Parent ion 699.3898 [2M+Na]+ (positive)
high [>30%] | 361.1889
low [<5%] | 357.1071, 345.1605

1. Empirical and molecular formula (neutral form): C21H26N2O2
2. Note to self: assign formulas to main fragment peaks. 361.1889 C21H26N2NaO2+
3. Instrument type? Bruker timsTOF Pro 2
4. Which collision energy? 20 eV
5. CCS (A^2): 266.1
